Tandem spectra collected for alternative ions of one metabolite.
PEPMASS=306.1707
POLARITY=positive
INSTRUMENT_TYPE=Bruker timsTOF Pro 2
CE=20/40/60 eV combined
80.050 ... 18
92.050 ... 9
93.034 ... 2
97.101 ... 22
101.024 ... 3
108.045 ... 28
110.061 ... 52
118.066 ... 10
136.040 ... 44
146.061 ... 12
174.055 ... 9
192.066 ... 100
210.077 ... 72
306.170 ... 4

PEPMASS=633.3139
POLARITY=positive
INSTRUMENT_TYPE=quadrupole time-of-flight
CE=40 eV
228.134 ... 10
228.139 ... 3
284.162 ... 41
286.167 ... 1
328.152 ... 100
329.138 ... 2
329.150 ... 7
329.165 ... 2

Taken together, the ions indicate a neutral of 305.1634 from 306.1707 as [M+H]+, 305.1623 from 633.3139 as [2M+Na]+.
Formula	C17H23NO4
Fragments	from the [2M+Na]+ precursor, 328.152 C17H23NNaO4+; 284.162 C16H23NNaO2+; 228.134 C13H19NNaO+
Smiles	CC(C(=O)O)C(=O)Nc1ccccc1OCC1CCCCC1
Name	2-{[2-(cyclohexylmethoxy)phenyl]carbamoyl}-2-methylacetic acid
